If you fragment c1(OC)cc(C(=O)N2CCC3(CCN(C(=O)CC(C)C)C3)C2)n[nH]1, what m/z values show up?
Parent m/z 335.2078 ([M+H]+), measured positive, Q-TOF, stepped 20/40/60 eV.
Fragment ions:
big peaks (>30%) | 335.208 [C17H27N4O3+], 251.151 [C12H19N4O2+], 125.035 [C5H5N2O2+]
mid-size peaks (5-30%) | 211.181 [C12H23N2O+], 110.097 [C7H12N+]
small peaks (<5%) | 222.124 [C11H16N3O2+], 154.061 [C6H8N3O2+], 127.124 [C7H15N2+], 110.012 [C4H2N2O2+], 98.096 [C6H12N+]
